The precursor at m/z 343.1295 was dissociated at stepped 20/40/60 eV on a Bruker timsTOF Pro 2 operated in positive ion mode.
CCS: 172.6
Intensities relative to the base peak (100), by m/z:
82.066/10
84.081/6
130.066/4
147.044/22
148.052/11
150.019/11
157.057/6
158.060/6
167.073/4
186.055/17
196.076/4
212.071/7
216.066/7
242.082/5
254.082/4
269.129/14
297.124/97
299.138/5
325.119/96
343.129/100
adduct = [M+H]+
formula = C18H18N2O5
smiles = CCN(CC1COc2ccccc2O1)C(=O)c1ccc(C(=O)O)nc1
